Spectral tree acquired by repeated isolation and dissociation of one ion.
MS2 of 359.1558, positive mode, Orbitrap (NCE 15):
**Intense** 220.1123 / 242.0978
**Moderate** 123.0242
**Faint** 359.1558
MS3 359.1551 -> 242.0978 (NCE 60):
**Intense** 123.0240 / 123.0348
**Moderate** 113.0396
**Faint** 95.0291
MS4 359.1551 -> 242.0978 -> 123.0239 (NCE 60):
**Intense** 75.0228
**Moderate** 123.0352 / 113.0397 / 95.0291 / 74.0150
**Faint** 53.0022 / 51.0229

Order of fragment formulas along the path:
C23H20FN2O+ -(C8H7N)-> C15H13FNO+ -(C8H9N)-> C7H4FO+
Adduct: [M+H]+
Formula: C23H19FN2O
Smiles: O=C(NCC(c1ccccc1)c1c[nH]c2ccccc12)c1ccc(F)cc1
